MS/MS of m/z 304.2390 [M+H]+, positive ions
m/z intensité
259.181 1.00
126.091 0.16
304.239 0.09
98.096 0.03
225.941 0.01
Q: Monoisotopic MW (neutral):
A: 303.2311
Q: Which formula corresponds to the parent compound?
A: C18H29N3O
Q: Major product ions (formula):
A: 259.181 C16H23N2O+, 126.091 C7H12NO+
Q: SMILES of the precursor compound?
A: Cc1ccc(C(CNC(=O)C2CCCN(C)C2)N(C)C)cc1
Q: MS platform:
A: Orbitrap ID-X
Q: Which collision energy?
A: 20% (normalized)
